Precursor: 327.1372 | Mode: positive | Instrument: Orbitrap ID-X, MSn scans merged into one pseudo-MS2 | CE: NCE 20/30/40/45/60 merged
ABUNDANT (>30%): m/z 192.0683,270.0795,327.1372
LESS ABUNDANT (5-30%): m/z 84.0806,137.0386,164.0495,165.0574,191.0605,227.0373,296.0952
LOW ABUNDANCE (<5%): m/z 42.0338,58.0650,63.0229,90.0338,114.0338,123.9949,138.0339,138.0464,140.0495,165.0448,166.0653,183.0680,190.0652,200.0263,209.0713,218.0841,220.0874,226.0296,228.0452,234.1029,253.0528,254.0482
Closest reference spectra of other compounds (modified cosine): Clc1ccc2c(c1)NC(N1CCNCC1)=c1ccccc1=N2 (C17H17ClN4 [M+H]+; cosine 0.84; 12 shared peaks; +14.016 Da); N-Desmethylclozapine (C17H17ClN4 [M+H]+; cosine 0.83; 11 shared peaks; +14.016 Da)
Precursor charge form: [M+H]+
Possible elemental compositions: C18H19ClN4 (+0.3 ppm), C15H22N2O4S (-0.3 ppm), C10H23ClN6O2S (+2.3 ppm); 25 CHNOPSFCl formulas within 5 ppm
Molecular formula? C18H19ClN4
Detected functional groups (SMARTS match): tertiary amine, aniline nitrogen, benzene ring, piperazine, aryl chloride
Which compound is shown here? clozapine
SMILES: CN1CCN(C2=Nc3cc(Cl)ccc3Nc3ccccc32)CC1
